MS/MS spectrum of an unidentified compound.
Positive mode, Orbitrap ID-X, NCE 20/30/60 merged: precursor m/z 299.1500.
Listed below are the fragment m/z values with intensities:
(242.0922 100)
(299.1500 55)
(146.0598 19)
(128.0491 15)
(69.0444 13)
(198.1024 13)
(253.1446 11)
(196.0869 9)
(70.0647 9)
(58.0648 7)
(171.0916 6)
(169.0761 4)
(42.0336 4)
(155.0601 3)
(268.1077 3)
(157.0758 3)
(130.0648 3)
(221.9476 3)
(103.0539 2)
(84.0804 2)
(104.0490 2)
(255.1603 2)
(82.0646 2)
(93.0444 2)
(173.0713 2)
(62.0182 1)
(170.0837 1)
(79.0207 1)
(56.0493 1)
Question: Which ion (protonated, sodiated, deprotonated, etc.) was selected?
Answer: [M+H]+
Question: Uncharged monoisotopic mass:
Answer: 298.1430
Question: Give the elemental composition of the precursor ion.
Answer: C16H19N4O2+
Question: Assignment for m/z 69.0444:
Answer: C3H5N2+
Question: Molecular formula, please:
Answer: C16H18N4O2
Question: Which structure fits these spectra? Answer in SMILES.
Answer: CN1CCN(c2nc(C(=O)O)cc(-c3ccccc3)n2)CC1
